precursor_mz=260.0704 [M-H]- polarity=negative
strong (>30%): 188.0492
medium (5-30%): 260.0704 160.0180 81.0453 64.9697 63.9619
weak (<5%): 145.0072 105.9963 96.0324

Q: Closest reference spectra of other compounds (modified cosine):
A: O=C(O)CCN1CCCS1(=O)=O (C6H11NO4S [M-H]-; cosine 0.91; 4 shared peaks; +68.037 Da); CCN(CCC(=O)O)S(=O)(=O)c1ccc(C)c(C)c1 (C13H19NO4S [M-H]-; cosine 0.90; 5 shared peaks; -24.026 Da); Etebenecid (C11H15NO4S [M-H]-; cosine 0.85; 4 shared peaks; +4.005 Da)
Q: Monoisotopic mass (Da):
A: 261.0783
Q: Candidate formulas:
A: C9H15N3O4S (-2.5 ppm), C7H9F2N7O2 (-3.5 ppm), C10H16NO5P (+4.1 ppm), C8H18F2NO2PS (+4.9 ppm); 17 CHNOPSFCl formulas within 5 ppm
Q: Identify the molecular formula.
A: C9H15N3O4S
Q: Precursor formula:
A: C9H14N3O4S-
Q: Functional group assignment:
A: carboxylic acid; sulfonamide; imidazole
Q: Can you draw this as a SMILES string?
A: CCN(CCC(=O)O)S(=O)(=O)c1cn(C)cn1
Q: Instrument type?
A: Orbitrap ID-X
Q: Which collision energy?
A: merged NCE 20/30/60
